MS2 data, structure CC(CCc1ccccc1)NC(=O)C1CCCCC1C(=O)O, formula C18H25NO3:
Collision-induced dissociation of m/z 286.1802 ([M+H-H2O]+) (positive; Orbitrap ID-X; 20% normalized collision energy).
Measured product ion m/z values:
mz <- c(91.054, 126.091, 133.101, 154.086, 286.180)
intensity <- c(93, 10, 11, 100, 87)
